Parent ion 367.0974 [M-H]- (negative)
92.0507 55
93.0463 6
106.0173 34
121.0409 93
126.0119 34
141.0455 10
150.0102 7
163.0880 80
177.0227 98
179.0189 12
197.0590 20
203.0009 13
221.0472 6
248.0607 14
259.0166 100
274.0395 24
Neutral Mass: 368.1040
Formula: C19H17ClN4O2
Fragments: 259.0166 C12H6ClN3O2-, 177.0227 C9H6ClN2-, 121.0409 C6H5N2O-
Rdbe: 13
Smiles: CN(CC(=O)Nc1ccccc1)C(=O)c1cnn(-c2cccc(Cl)c2)c1
Instrument: Bruker timsTOF Pro 2
Collision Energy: 40 eV
Ccs: 186.1
